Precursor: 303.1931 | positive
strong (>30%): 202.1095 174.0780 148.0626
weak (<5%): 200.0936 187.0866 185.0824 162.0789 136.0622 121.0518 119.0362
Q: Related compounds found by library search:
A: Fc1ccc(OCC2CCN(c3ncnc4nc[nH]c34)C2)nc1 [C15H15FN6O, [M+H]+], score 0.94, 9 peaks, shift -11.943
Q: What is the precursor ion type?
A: [M+H]+
Q: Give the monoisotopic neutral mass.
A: 302.1855
Q: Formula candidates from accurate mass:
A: C15H22N6O (+1.0 ppm), C15H30N2S2 (+2.6 ppm), C14H27ClN4O (-5.0 ppm); 16 CHNOPSFCl formulas within 10 ppm
Q: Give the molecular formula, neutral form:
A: C15H22N6O
Q: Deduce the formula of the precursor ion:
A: C15H23N6O+
Q: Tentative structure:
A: c1nc(N2CCC(NC3CCOCC3)CC2)c2[nH]cnc2n1
Q: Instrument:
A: Bruker timsTOF Pro 2
Q: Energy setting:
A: 40 eV
Q: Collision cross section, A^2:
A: 173.9
